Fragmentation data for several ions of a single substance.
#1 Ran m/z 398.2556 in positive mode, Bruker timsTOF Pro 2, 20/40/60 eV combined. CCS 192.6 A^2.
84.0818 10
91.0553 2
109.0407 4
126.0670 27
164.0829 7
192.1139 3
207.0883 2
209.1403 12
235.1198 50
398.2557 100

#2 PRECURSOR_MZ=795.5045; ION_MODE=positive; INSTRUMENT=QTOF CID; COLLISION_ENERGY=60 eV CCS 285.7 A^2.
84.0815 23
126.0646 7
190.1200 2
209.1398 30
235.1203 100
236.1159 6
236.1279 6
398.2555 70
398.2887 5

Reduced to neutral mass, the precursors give 397.2483 from 398.2556 as [M+H]+; 397.2486 from 795.5045 as [2M+H]+.
Best-fit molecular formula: C22H31N5O2. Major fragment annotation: from the [2M+H]+ precursor, 398.2555 C22H32N5O2+, 235.1203 C11H15N4O2+, 209.1398 C10H17N4O+, 126.0646 C5H8N3O+, 84.0815 C5H10N+. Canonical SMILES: COc1ccnc(NC2CCN(C(=O)NCC(C)(C)Cc3ccccc3)CC2)n1. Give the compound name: N-(2,2-dimethyl-3-phenylpropyl)-4-[(4-methoxypyrimidin-2-yl)amino]piperidine-1-carboxamide.
